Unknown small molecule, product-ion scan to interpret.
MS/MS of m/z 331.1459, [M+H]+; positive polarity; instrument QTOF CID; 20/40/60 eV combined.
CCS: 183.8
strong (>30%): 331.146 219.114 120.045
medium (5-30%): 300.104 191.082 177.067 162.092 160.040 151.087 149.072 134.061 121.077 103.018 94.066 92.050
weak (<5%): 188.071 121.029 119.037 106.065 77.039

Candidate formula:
C18H19FN2O3
Groups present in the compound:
amide, benzene ring, aryl fluoride
Structure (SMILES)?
CNC(=O)c1ccc(NC(=O)CCCOc2ccccc2F)cc1
